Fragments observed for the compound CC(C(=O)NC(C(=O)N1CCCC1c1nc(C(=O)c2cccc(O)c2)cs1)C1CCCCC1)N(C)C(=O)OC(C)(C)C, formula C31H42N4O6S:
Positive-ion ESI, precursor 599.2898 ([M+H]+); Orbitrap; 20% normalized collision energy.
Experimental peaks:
Large, >30%:
70.0648 [C4H8N+] 275.0851 [C14H15N2O2S+]
Medium, 5-30%:
112.1118 [C7H14N+] 206.0271 [C10H8NO2S+]
Small, <5%:
225.1600 [C12H21N2O2+] 269.1501 [C13H21N2O4+]
